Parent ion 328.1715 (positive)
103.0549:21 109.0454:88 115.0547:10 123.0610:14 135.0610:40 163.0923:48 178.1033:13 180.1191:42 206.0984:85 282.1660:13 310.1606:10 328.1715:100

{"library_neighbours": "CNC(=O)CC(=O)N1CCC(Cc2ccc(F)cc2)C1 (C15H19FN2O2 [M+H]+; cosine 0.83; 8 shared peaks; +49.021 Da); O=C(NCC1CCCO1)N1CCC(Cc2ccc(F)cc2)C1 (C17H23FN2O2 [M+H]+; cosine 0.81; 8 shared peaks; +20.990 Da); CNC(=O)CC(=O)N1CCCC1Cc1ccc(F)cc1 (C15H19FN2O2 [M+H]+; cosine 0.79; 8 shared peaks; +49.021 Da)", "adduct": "[M+H]+", "formula": "C20H22FNO2", "fragments": "206.0984 C12H13FNO+, 163.0923 C11H12F+, 109.0454 C7H6F+", "diagnostic_ions": "109.0454 = fluorobenzyl", "smiles": "c1ccc(CC(O)C(=O)N2CCC(c3ccc(F)cc3)CC2)cc1", "name": "(2S)-1-[4-(4-fluorophenyl)piperidin-1-yl]-2-hydroxy-3-phenylpropan-1-one", "instrument": "Bruker timsTOF Pro 2", "collision_energy": "20/40/60 eV combined", "ccs": "181.4"}
